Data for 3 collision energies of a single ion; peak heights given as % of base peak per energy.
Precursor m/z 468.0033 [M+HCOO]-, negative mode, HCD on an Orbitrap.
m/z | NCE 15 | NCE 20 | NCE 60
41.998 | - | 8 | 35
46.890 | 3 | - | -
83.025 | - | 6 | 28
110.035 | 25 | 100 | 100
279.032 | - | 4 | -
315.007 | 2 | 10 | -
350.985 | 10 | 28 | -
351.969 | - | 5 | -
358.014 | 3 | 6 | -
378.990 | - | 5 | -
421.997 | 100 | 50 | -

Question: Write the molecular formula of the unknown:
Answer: C17H12Cl3N5O2
Question: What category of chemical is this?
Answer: Benzene and substituted derivatives / Benzophenones
Question: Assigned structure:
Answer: NC(=O)c1nnn(Cc2cc(Cl)c(C(=O)c3ccc(Cl)cc3)c(Cl)c2)c1N
Question: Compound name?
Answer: Carboxyamidotriazole
